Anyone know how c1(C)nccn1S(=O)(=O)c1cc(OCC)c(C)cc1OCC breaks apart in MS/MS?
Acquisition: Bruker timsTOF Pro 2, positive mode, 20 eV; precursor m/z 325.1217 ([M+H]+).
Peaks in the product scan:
Small peaks | 95.085, 123.044, 123.081 [C8H11O+], 135.080 [C9H11O+], 136.089 [C9H12O+], 139.039, 164.083 [C10H12O2+], 197.064 [C10H13O2S+]
Mid-size peaks | 133.066 [C9H9O+], 167.071, 171.012, 201.039, 243.069 [C11H15O4S+]
Big peaks | 151.076 [C9H11O2+], 179.107 [C11H15O2+], 195.102, 199.043 [C9H11O3S+], 325.121 [C15H21N2O4S+]
CCS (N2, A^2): 174.3
